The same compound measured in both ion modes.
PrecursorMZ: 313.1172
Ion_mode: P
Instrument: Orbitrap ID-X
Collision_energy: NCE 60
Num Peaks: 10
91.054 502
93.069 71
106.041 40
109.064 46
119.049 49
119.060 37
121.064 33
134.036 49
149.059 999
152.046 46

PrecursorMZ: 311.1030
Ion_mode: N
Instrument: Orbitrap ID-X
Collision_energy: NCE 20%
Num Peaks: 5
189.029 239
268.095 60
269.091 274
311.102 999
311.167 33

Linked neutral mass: 312.1099 from 313.1172 as [M+H]+, 312.1103 from 311.1030 as [M-H]-
Q: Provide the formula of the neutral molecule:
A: C17H16N2O4
Q: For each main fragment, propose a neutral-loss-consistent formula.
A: from the [M+H]+ precursor, 149.059 C9H9O2+; 134.036 C8H6O2+; 119.049 C8H7O+; 93.069 C7H9+; 91.054 C7H7+
Q: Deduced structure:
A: COc1c(C)cccc1C(=O)Nc1ccc2c(c1)NC(=O)CO2
